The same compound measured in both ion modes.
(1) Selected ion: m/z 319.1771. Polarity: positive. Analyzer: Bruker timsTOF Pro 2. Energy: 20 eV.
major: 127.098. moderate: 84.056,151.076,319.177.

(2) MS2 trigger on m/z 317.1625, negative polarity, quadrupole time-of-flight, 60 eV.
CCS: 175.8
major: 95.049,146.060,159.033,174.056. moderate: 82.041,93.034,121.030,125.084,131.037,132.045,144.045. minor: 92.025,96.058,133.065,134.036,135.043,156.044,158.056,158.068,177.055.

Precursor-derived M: 318.1698 from 319.1771 as [M+H]+; 318.1698 from 317.1625 as [M-H]-.
Empirical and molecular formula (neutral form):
C16H22N4O3
Identify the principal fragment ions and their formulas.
from the [M+H]+ precursor, 151.076 C9H11O2+; 127.098 C5H11N4+; 84.056 C3H6N3+
Inferred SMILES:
c1(CN(C)C(=O)CCc2cc(OC)ccc2OC)nc(C)n[nH]1
What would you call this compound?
3-(2,5-dimethoxyphenyl)-N-methyl-N-[(3-methyl-1H-1,2,4-triazol-5-yl)methyl]propanamide
